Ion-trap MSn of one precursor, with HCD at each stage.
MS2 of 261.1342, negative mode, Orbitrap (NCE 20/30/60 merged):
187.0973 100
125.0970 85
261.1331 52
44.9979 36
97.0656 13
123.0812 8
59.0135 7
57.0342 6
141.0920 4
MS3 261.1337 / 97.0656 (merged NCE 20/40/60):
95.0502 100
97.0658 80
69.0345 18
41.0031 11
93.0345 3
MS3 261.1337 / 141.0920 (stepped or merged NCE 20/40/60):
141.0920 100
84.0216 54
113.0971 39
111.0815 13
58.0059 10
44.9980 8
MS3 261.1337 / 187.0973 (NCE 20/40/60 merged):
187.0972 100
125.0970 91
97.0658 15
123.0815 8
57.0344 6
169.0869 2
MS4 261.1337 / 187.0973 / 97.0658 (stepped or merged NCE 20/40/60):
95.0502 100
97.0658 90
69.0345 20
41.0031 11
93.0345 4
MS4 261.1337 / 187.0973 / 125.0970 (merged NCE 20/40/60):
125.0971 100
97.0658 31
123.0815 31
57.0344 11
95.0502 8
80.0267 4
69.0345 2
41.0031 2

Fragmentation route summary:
C12H21O6-, minus C6H12O5 gives C6H9O-
C12H21O6-, minus C4H8O4 gives C8H13O2-
C12H21O6-, minus C3H6O2 gives C9H15O4-, minus C3H6O3 gives C6H9O-
C12H21O6-, minus C3H6O2 gives C9H15O4-, minus CH2O3 gives C8H13O-
adduct	[M+HCOO]-
formula	C11H20O4
smiles	C(CCC)CC(O)C1CC(CO)OC1=O
